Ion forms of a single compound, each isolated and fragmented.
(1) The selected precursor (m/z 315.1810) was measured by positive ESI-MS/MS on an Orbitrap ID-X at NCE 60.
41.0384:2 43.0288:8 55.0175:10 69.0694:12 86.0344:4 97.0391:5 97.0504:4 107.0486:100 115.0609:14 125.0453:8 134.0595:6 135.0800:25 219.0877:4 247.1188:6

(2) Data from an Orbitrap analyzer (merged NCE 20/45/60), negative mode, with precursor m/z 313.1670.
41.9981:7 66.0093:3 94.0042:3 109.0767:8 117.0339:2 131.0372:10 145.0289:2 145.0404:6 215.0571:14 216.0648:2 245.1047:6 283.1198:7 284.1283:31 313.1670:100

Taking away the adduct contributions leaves 314.1737 from 315.1810 as [M+H]+; 314.1743 from 313.1670 as [M-H]-.
FORMULA: C17H22N4O2
FRAGMENTS: from the [M+H]+ precursor, 247.1188 C12H15N4O2+, 135.0800 C9H11O+, 125.0453 C4H5N4O+, 107.0486 C7H7O+, 69.0694 C5H9+
SMILES: CCOc1ccc(Cc2n[nH]c(NC3CCCC3)nc2=O)cc1
